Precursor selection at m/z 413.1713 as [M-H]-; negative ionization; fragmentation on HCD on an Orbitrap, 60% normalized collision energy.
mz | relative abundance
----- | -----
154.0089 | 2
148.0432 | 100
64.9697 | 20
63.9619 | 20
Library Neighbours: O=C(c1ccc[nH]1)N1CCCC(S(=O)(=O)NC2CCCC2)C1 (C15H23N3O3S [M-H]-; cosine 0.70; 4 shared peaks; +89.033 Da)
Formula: C20H28F2N2O3S
Rdbe: 7
Smiles: Cc1ccc(S(=O)(=O)N2CCCCC2)cc1C(=O)NCC1CCC(F)(F)CC1
